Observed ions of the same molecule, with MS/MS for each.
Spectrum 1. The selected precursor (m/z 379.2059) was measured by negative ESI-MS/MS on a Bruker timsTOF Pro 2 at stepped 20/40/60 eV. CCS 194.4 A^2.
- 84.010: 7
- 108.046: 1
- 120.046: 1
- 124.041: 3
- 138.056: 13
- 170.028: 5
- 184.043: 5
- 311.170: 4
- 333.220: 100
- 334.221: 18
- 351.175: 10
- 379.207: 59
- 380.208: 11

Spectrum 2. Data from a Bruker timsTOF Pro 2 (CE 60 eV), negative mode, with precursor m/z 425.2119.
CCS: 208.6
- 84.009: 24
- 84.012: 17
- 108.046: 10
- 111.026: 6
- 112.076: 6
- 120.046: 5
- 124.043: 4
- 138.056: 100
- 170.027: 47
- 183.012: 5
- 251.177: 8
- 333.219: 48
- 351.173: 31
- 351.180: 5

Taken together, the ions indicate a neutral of 380.2132 from 379.2059 as [M-H]-; 380.2137 from 425.2119 as [M+HCOO]-.
Which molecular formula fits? C20H32N2O3S. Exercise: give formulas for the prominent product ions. from the [M+HCOO]- precursor, 333.219 C19H29N2O3-; 170.027 C7H8NO2S-; 138.056 C7H8NO2-; 108.046 C6H6NO-; 84.009 C3H2NO2-. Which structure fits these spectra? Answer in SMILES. CCC(C)(C)C1CCC(NC(=O)CN2C(=O)CC3(CCSC3)C2=O)CC1.
